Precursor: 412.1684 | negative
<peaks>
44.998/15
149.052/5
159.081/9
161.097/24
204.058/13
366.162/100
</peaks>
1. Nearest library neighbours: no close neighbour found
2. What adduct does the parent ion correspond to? [M+HCOO]-
3. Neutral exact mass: 367.1696
4. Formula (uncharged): C21H22FN3O2
5. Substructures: amide, benzene ring, imidazole, aryl fluoride
6. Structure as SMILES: Cn1c(CNC(=O)C2(c3ccccc3)CCOCC2)nc2cc(F)ccc21
7. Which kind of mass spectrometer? Orbitrap ID-X, MSn scans merged into one pseudo-MS2
8. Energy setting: merged NCE 15/20/40/60
